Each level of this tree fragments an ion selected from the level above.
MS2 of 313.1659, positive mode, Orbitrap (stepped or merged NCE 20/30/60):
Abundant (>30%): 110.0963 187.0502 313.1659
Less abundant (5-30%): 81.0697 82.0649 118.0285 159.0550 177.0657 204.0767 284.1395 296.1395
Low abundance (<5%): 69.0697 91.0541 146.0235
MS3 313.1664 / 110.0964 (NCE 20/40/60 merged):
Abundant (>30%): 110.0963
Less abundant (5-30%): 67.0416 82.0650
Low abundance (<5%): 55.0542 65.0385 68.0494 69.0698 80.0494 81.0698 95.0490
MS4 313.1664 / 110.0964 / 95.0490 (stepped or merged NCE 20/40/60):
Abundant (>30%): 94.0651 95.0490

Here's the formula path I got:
C17H21N4O2+, minus C10H9N3O2 gives C7H12N+
Adduct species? [M+H]+. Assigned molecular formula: C17H20N4O2. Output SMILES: Cc1nc2cc(C(=O)NC3CCNC34CCC4)ccc2c(=O)[nH]1.
